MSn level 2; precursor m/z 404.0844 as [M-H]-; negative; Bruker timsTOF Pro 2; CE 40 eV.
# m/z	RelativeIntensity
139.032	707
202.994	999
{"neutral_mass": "405.0914", "formula": "C19H20ClN3O3S", "fragments": "202.994 C8H8ClO2S-, 139.032 C8H8Cl-", "smiles": "Cc1cc(S(=O)(=O)Nc2c(C)n(C)n(-c3ccccc3)c2=O)c(C)cc1Cl", "name": "4-chloro-N-(1,5-dimethyl-3-oxo-2-phenyl-2,3-dihydro-1H-pyrazol-4-yl)-2,5-dimethylbenzene-1-sulfonamide"}
